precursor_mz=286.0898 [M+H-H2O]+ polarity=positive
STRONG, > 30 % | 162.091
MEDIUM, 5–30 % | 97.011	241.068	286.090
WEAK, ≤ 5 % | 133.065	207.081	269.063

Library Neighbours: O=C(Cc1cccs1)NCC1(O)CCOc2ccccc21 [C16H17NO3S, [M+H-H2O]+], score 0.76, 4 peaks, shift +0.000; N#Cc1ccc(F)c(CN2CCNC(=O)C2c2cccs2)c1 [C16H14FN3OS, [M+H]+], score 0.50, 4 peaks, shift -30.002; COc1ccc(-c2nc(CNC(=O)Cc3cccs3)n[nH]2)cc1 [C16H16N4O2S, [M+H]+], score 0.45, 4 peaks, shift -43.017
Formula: C16H17NO3S
Groups: amide; alcohol; benzene ring; thiophene
Smiles: O=C(Cc1ccsc1)NCC(O)c1ccc2c(c1)CCO2
Instrument: Orbitrap ID-X
Collision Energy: NCE 20%
